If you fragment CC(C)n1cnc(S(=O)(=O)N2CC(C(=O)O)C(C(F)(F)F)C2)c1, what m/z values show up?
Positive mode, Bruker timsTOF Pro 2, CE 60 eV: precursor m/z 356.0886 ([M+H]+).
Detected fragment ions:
```text
67.0296/0.11 "C3H3N2+"
70.0657/0.02 "C4H8N+"
75.9856/0.02 "CH2NOS+"
87.0017/0.15 "C2H3N2S+"
87.9855/0.02 "C2H2NOS+"
89.0202/0.03 "C4H3F2+"
98.0406/0.07
108.0688/0.03
109.0263/0.04 "C4H4F3+"
109.0766/0.16
114.9967/0.02
118.0467/0.03 "C5H6F2N+"
130.9913/1.00 "C3H3N2O2S+"
137.0214/0.07 "C5H4F3O+"
138.0531/0.26 "C5H7F3N+"
149.0019/0.09
149.0520/0.02
166.0476/0.23 "C6H7F3NO+"
173.0383/0.06 "C6H9N2O2S+"
216.0754/0.02
```
